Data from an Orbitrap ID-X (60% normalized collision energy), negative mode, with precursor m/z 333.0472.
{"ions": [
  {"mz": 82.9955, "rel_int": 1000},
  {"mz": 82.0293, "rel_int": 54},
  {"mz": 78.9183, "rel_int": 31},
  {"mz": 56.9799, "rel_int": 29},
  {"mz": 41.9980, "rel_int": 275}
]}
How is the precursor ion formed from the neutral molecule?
[M-H]-
Formula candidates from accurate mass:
C10H14ClF3N2O5 (+0.4 ppm), C16H15ClN2O2S (+0.6 ppm), C22H7FN2O (+0.7 ppm), C10H11FN4O8 (-4.8 ppm); 54 CHNOPSFCl formulas within 5 ppm
Neutral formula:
C16H15ClN2O2S
Determine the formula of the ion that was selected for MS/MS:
C16H14ClN2O2S-
Propose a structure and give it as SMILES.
O=C(NCC1CC(=O)N(c2ccc(Cl)cc2)C1)c1cccs1
